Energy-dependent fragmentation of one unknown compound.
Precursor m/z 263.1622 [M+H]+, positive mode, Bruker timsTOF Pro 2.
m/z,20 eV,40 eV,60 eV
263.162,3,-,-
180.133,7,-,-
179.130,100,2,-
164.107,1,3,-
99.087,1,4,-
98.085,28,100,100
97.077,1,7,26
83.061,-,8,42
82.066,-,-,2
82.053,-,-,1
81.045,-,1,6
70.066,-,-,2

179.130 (C9H15N4+) rules the low-energy spectrum, and 98.085 (C5H10N2+) rules the high-energy one.
Formula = C12H18N6O
Smiles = N1(C)CCN(Cc2cc[nH]n2)CC1c1nc(C)no1
